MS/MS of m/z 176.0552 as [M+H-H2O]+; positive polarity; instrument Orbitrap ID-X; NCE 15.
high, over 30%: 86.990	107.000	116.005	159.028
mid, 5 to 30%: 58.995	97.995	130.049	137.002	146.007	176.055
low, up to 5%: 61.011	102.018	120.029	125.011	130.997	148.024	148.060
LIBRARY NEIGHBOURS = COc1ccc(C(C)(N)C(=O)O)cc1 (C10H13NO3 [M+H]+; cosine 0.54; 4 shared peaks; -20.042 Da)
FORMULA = C5H12BNO4S
FRAGMENTS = 159.028 C5H8BO3S+, 130.049 C4H9BNOS+, 86.990 C3H3OS+, 58.995 C2H3S+
RDBE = 1
CLASS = Carboxylic acids and derivatives / Amino acids, peptides, and analogues
SMILES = NC(CSCCB(O)O)C(=O)O
NAME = S-(2-boronoethyl)-L-cysteine
